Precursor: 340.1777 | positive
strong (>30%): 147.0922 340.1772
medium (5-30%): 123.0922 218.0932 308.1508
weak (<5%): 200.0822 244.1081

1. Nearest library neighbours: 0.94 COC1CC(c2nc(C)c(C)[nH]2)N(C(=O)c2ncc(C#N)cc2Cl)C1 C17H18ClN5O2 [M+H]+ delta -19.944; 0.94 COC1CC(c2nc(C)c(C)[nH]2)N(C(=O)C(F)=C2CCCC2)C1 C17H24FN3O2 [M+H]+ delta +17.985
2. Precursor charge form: [M+H]+
3. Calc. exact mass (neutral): 339.1695
4. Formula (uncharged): C18H21N5O2
5. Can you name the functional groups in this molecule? amide; methoxy; nitrile; pyridine; pyrrolidine; imidazole
6. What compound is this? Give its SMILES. COC1CC(c2nc(C)c(C)[nH]2)N(C(=O)c2cc(C)c(C#N)cn2)C1
7. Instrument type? Bruker timsTOF Pro 2
8. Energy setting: 20 eV
9. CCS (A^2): 189.3
